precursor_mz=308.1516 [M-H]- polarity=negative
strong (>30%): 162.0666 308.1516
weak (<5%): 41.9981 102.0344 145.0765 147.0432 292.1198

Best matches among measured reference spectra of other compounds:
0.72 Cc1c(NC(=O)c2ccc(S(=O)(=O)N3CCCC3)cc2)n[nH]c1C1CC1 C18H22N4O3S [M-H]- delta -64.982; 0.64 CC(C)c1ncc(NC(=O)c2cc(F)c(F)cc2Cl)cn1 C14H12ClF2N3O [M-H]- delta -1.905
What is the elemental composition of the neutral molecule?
C17H19N5O
Structure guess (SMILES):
Cc1c(NC(=O)c2cc(C#N)cc(N(C)C)c2)n[nH]c1C1CC1
Instrument:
Orbitrap ID-X
Energy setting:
stepped or merged NCE 20/45/60
